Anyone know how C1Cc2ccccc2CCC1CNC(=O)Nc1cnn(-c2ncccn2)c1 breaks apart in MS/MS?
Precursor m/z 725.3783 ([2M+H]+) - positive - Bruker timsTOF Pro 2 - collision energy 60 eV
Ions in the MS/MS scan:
m/z: 117.0691 | I: 81 C9H9+
m/z: 159.1191 | I: 92
m/z: 162.0796 | I: 70 C7H8N5+
m/z: 188.0527 | I: 201
m/z: 188.0573 | I: 1000 C8H6N5O+
m/z: 264.0323 | I: 24
m/z: 363.1939 | I: 713 C20H23N6O+
